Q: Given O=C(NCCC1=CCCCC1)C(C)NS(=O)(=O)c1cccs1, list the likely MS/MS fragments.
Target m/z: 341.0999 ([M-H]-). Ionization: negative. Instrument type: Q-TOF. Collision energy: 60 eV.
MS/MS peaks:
# short (0-5%)
63.9630, 64.9707, 97.0001, 146.9571
# tall (30-100%)
77.9660, 82.9969, 161.9694
CCS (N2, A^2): 178.8
